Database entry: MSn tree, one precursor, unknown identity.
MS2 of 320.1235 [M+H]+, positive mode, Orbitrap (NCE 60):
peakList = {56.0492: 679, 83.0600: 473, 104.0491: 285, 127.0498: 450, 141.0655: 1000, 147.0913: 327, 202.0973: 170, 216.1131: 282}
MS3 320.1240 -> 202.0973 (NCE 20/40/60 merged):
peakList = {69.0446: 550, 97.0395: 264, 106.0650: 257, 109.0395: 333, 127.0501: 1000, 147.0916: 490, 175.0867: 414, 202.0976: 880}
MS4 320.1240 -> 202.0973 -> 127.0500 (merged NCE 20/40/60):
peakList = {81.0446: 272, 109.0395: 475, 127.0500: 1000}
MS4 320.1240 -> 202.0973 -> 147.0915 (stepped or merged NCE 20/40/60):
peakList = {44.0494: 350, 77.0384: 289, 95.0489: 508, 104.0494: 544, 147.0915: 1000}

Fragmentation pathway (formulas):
C15H18N3O5+ -(C4H6O4)-> C11H12N3O+ -(C2HNO)-> C9H11N2+
{"formula": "C15H17N3O5", "name": "{2-[(1,5-dimethyl-3-oxo-2-phenyl-2,3-dihydro-1H-pyrazol-4-yl)amino]-2-oxoethoxy}acetic acid", "smiles": "Cc1c(NC(=O)COCC(=O)O)c(=O)n(-c2ccccc2)n1C"}
